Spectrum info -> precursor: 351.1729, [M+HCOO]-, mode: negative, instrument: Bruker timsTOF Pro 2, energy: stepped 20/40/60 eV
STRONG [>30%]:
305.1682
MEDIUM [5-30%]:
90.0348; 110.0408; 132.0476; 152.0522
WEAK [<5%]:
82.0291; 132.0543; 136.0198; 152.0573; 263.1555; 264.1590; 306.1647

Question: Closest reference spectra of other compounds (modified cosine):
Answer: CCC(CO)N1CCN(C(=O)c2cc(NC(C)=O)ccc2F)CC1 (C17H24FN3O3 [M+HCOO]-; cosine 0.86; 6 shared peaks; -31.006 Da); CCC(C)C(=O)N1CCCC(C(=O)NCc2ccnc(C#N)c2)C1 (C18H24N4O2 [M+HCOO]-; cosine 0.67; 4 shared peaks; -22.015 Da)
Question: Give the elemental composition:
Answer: C17H23FN2O2
Question: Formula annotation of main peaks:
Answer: 305.1682 C17H22FN2O2-, 152.0522 C8H7FNO-, 110.0408 C6H5FN-
Question: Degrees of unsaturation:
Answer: 7
Question: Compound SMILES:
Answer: C(CCNC(=O)c1cc(NC(C)=O)ccc1F)C1CCCC1
